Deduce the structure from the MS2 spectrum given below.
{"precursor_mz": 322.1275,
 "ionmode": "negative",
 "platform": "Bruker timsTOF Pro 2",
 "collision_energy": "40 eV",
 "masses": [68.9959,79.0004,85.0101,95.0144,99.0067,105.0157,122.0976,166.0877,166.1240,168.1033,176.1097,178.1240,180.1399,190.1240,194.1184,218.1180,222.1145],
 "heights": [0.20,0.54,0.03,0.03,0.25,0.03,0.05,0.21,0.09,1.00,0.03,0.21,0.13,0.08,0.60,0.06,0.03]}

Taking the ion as [M-H]-, the neutral mass is 322.1275 + 1.0073 = 323.1348 Da.
Of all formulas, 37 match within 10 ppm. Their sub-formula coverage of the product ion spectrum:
C14H20F3NO4 +1.0 ppm, 98%
C7H17F4N7O3 +5.8 ppm, 99%
C12H17F4N5O -6.6 ppm, 100%
C10H16F3N7O2 +9.3 ppm, 100%
Coverage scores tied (C14H20F3NO4, C12H17F4N5O); formula set to C14H20F3NO4 (+1.0 ppm, RDBE 4).
Assign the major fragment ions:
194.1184 C11H16NO2-, loss of C3H3F3O2
180.1399 C11H18NO-, loss of C3HF3O3
178.1240 C11H16NO-, loss of C3H3F3O3
168.1033 C9H14NO2-, loss of C5H5F3O2
166.1240 C10H16NO-, loss of C4H3F3O3
166.0877 C9H12NO2-, loss of C5H7F3O2
99.0067 C2H2F3O-, loss of C12H17NO3
79.0004 C2HF2O-, loss of C12H18FNO3
68.9959 CF3-, loss of C13H19NO4
Rough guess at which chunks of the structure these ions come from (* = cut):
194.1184 *OC(C)C(=O)N1C(*)CC2CCCCC21
180.1399 *C(C)C(=O)N1C(*)CC2CCCCC21
178.1240 *C(C)C(=O)N1C(*)CC2CCCCC21
168.1033 *N1C(C(=O)O)CC2CCCCC21
It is 1-[2-(2,2,2-trifluoroethoxy)propanoyl]-octahydro-1H-indole-2-carboxylic acid, C14H20F3NO4; SMILES string CC(OCC(F)(F)F)C(=O)N1C(C(=O)O)CC2CCCCC21.
